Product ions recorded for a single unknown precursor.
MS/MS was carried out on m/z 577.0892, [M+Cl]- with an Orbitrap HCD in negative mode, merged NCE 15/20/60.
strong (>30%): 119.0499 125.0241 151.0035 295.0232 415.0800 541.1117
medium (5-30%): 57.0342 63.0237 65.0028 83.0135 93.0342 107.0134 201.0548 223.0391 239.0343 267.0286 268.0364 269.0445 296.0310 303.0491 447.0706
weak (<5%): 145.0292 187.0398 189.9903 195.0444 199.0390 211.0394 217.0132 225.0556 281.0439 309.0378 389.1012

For [M+Cl]- the neutral molecule weighs 577.0892 - 34.9694 = 542.1198.
Formula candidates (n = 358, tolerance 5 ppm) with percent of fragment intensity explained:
C24H31O8PS2 0.0 ppm, 100%
C27H14N10O4 -0.3 ppm, 100%
C30H22O10 -2.8 ppm, 100%
Rather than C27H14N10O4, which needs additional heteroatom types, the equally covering C30H22O10 is selected (-2.8 ppm, RDBE 20).
Product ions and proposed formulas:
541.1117 C30H21O10-, loss of hydrogen chloride (ClH)
151.0035 C7H3O4-, loss of C23H19ClO6
125.0241 C6H5O3-, loss of C24H17ClO7
119.0499 C8H7O-, loss of C22H15ClO9
57.0342 C3H5O-, loss of C27H17ClO9
These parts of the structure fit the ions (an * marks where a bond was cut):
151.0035 *Oc1cc(O)cc(O)c1C(*)=O
125.0241 *Oc1cc(O)cc(O)c1*
119.0499 *CC(*)c1ccc(O)cc1
Structure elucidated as c1cc(C2Oc3cc(O)cc(O)c3C(=O)C2c2c(O)cc(O)c3c2OC(c2ccc(O)cc2)CC3=O)ccc1O; its formula is C30H22O10.
Which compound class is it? Phenylpropanoids and polyketides > Flavonoids > Biflavonoids and polyflavonoids
Q: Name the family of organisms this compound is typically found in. Clusiaceae
